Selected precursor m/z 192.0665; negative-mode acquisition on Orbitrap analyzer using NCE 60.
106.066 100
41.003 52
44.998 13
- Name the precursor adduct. [M-H]-
- Neutral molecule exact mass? 193.0739
- Formula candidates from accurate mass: C8H13F2NS (+0.5 ppm), C10H11NO3 (-0.6 ppm), C5H12ClN5O (+3.8 ppm)
- Assigned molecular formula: C10H11NO3
- Tentative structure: CC(=O)Nc1c(C)cccc1C(=O)O
- Can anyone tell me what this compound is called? 2-Acetamido-3-methylbenzoic acid
